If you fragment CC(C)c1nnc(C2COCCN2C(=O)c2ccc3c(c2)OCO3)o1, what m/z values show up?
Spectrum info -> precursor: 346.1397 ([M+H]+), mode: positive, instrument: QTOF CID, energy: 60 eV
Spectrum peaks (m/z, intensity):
M/Z|abundance (%)|assignment
65.039|14|C5H5+
121.029|100|C7H5O2+
149.024|98|C8H5O3+
Ion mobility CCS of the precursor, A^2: 181.8
